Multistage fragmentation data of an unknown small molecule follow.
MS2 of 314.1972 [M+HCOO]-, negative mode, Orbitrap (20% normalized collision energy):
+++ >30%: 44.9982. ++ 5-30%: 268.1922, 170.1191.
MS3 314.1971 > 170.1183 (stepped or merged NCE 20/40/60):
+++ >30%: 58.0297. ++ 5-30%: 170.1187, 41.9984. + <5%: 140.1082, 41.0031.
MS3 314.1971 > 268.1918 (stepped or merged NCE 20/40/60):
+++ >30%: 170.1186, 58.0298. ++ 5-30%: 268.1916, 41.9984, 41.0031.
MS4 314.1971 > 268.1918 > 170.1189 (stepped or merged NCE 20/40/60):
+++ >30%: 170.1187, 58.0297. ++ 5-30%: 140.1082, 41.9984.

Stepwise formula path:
C16H28NO5- -(C7H12O3)-> C9H16NO2-
C16H28NO5- -(CH2O2)-> C15H26NO3- -(C6H10O)-> C9H16NO2-
formula: C15H27NO3
smiles: CC(NC(=O)CC1(O)CCCCC1)C1CCOCC1
name: 2-(1-hydroxycyclohexyl)-N-[1-(oxan-4-yl)ethyl]acetamide
